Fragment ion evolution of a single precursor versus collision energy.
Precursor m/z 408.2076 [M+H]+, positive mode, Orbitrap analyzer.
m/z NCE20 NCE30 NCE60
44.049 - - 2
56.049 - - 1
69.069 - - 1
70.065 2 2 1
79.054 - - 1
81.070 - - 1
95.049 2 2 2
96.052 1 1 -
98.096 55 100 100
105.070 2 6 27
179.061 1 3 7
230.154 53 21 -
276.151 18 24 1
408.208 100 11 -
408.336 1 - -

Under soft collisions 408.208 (C24H27FN3O2+) leads; under hard collisions 98.096 (C6H12N+) leads.
Q: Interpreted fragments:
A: 276.151 C15H19FN3O+, 230.154 C15H20NO+, 105.070 C8H9+, 98.096 C6H12N+
Q: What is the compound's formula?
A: C24H26FN3O2
Q: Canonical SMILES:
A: Cc1cccc(CC(=O)N2CCC(Cn3c(C)nc4cc(F)ccc4c3=O)CC2)c1
